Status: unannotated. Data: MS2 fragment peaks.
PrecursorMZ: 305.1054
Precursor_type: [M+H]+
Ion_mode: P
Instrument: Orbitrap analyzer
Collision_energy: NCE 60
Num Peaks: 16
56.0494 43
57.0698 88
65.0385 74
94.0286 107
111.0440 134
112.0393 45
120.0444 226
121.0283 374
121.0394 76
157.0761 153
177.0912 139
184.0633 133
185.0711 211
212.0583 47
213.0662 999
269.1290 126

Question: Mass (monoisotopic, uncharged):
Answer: 304.0979
Question: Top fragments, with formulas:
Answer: 269.1290 C16H17N2O2+, 213.0662 C12H9N2O2+, 185.0711 C11H9N2O+, 184.0633 C11H8N2O+, 177.0912 C11H13O2+, 121.0283 C7H5O2+, 120.0444 C7H6NO+, 57.0698 C4H9+
Question: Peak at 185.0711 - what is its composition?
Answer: C11H9N2O+
Question: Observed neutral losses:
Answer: ClH (hydrogen chloride) to 269.1290
Question: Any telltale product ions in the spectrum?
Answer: 57.0698 = butyl cation
Question: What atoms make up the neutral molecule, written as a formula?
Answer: C16H17ClN2O2
Question: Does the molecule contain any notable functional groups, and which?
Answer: amide, benzene ring, pyridine, aryl chloride
Question: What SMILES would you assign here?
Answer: CCCCOc1cccc(C(=O)Nc2cccnc2Cl)c1
